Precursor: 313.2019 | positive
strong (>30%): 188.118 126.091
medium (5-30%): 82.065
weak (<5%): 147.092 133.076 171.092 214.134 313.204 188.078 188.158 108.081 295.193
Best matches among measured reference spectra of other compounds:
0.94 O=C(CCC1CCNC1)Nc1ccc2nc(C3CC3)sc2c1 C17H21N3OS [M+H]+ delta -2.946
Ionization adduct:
[M+H]+
MolecularFormula:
C18H24N4O
Molecular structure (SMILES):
Cc1cc(C)n(-c2ccccc2NC(=O)CCC2CCNC2)n1
Instrument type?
Orbitrap ID-X
Collision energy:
NCE 30%
